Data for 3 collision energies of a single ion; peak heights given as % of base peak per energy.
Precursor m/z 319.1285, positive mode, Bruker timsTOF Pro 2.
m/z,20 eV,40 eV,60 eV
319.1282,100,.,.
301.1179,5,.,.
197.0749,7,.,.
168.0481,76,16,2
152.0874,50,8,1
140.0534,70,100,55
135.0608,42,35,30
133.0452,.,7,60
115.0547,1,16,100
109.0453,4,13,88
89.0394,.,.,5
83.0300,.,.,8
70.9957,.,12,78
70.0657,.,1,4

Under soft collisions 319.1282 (C17H20FN2OS+) leads; under hard collisions 115.0547 (C9H7+) leads.
{"adduct": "[M+H]+", "fragments": "168.0481 C8H10NOS+, 152.0874 C9H11FN+, 140.0534 C7H10NS+, 135.0608 C9H8F+, 133.0452 C9H6F+, 115.0547 C9H7+, 109.0453 C7H6F+", "formula": "C17H19FN2OS", "name": "N-[2-(4-fluorophenyl)cyclopropyl]-2-[2-(propan-2-yl)-1,3-thiazol-4-yl]acetamide", "smiles": "CC(C)c1nc(CC(=O)NC2CC2c2ccc(F)cc2)cs1"}
